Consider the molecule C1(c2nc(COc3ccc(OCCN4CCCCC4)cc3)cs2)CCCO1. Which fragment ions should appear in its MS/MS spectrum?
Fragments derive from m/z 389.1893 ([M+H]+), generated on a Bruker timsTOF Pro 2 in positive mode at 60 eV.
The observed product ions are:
peak_mz	rel. int.	annotation
70.065	0.054	C4H8N+
71.049	0.086	C4H7O+
84.081	1.000	C5H10N+
98.097	0.097	C6H12N+
112.112	0.201	C7H14N+
Collision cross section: 190.0
